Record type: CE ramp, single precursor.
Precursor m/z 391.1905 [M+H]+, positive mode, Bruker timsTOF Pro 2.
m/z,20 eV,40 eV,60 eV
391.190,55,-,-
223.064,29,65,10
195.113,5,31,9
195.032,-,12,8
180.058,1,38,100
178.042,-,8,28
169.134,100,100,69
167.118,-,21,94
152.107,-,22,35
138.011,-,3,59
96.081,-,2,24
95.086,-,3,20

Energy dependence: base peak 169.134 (C9H17N2O+) at low CE -> 180.058 (C10H11ClN+) at high CE.
Label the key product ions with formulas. 223.064 C11H12ClN2O+; 195.113 C10H15N2O2+; 195.032 C9H8ClN2O+; 180.058 C10H11ClN+; 178.042 C10H9ClN+; 169.134 C9H17N2O+; 167.118 C9H15N2O+; 152.107 C9H14NO+. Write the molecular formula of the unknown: C20H27ClN4O2. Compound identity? N-[1-(4-chlorophenyl)pyrrolidin-3-yl]-2-methyl-1-oxo-2,8-diazaspiro[4.5]decane-8-carboxamide. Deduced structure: CN1CCC2(CCN(C(=O)NC3CCN(c4ccc(Cl)cc4)C3)CC2)C1=O.
